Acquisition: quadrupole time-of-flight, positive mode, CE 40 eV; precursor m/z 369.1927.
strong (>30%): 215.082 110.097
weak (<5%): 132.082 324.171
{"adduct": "[M+H]+", "candidate_formulas": "C20H24N4O3 (+1.6 ppm), C14H25N8O2P (+4.4 ppm), C15H33ClN4S2 (+5.2 ppm), C15H30F2N4S2 (-7.0 ppm); 59 CHNOPSFCl formulas within 10 ppm", "formula": "C20H24N4O3", "precursor_ion": "C20H25N4O3+", "smiles": "CCc1ccccc1-n1cc(O)c(C(=O)N2CC3CCCC3C2C(N)=O)n1"}
